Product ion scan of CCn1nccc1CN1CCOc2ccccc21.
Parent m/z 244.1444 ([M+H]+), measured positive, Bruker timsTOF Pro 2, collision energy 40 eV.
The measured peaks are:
strong (>30%): 81.045 [C4H5N2+] 120.045 [C7H6NO+] 148.076 [C9H10NO+]
medium (5-30%): 82.053 [C4H6N2+] 93.033 [C6H5O+] 95.061 [C5H7N2+] 97.076 [C5H9N2+] 109.076 [C6H9N2+]
Collision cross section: 156.1
